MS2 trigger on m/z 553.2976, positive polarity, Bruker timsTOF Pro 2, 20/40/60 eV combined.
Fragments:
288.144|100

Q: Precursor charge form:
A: [2M+Na]+
Q: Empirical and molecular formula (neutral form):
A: C12H19N5O2
